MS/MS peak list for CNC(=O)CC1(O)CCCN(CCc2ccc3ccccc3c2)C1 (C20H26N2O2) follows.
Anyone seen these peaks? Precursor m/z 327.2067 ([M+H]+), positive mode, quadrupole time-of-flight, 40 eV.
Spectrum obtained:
strong, over 30%: 155.0861 [C12H11+]. medium, 5 to 30%: 250.1594 [C18H20N+] / 153.0704 [C12H9+]. weak, up to 5%: 154.0775 [C12H10+] / 167.1184 [C9H15N2O+] / 112.0762 [C6H10NO+] / 309.1970 [C20H25N2O+].
